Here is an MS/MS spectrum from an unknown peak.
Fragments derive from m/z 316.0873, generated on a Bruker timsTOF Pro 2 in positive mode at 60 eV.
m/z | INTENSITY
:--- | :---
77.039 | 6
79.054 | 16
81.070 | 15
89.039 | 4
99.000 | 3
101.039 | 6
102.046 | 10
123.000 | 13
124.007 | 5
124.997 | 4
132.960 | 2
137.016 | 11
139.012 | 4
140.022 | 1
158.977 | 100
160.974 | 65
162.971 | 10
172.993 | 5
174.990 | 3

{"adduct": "[M+H]+", "formula": "C15H19Cl2NO2", "smiles": "O=C(CCc1ccc(Cl)cc1Cl)NC1CCC(O)CC1"}
